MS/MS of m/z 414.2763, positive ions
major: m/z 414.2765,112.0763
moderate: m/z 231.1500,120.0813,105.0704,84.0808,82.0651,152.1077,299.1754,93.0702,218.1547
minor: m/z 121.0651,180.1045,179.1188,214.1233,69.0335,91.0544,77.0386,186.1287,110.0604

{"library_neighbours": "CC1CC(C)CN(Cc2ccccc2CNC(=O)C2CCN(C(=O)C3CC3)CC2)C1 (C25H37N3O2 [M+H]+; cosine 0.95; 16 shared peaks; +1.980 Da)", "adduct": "[M+H]+", "candidate_formulas": "C24H35N3O3 (+2.9 ppm), C17H40FN5OS2 (+7.7 ppm), C17H40N3O6P (+8.6 ppm); 47 CHNOPSFCl formulas within 10 ppm", "formula": "C24H35N3O3", "precursor_ion": "C24H36N3O3+", "diagnostic_ions": "84.0808 = tetrahydropyridinium (piperidine type)", "groups": "amide; tertiary amine; benzene ring; piperidine; morpholine", "smiles": "CC1CN(Cc2ccccc2CNC(=O)C2CCN(C(=O)C3CC3)CC2)CC(C)O1", "instrument": "Bruker timsTOF Pro 2", "collision_energy": "stepped 20/40/60 eV", "ccs": "197.7"}
